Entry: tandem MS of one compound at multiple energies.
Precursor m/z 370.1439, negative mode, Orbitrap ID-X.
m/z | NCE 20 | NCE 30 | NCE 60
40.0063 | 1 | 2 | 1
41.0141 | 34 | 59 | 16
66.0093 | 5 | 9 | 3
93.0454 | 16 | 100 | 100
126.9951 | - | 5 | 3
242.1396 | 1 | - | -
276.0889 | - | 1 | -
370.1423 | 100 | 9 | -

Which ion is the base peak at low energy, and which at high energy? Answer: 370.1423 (C19H21ClN5O-) and 93.0454 (C5H5N2-), respectively.
{"adduct": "[M-H]-", "fragments": "93.0454 C5H5N2-; 41.0141 CHN2-", "formula": "C19H22ClN5O", "smiles": "N#CNC(=NCCCCCCOc1ccc(Cl)cc1)Nc1ccncc1"}
